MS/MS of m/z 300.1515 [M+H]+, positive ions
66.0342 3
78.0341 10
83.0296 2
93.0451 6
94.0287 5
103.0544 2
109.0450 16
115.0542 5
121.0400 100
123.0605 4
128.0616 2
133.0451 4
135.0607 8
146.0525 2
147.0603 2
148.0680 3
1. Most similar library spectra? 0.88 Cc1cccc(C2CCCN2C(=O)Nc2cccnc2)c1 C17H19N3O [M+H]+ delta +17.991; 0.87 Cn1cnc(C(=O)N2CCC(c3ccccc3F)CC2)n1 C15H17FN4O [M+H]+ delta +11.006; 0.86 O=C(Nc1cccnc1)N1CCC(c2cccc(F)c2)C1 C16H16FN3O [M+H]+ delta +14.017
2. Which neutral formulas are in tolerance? C17H18FN3O (+2.8 ppm), C7H16F3N9O (+4.1 ppm), C9H22FN5O3S (+5.0 ppm), C13H27Cl2NO2 (+7.8 ppm); 24 CHNOPSFCl formulas within 10 ppm
3. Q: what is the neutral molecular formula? C17H18FN3O
4. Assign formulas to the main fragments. 121.0400 C6H5N2O+, 109.0450 C7H6F+, 78.0341 C5H4N+
5. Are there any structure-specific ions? 109.0450 = fluorobenzyl
6. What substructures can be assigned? urea, benzene ring, pyridine, pyrrolidine, aryl fluoride
7. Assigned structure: CC1CC(c2cccc(F)c2)N(C(=O)Nc2cccnc2)C1
8. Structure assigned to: 2-(3-fluorophenyl)-4-methyl-N-(pyridin-3-yl)pyrrolidine-1-carboxamide
9. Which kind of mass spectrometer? Bruker timsTOF Pro 2
10. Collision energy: 60 eV
11. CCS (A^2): 172.6
